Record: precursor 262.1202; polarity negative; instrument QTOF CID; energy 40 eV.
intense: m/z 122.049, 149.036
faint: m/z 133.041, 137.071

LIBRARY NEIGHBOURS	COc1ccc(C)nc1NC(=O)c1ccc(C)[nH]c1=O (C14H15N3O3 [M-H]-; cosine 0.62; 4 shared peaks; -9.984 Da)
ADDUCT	[M-H]-
NEUTRAL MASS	263.1270
CANDIDATE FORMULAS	C13H17N3O3 (+1.8 ppm), C11H22NO4P (-4.4 ppm), C8H17F4N3O2 (+6.8 ppm); 11 CHNOPSFCl formulas within 10 ppm
FORMULA	C13H17N3O3
SMILES	COc1ncc(C)cc1NC(=O)C1CCCC(=O)N1
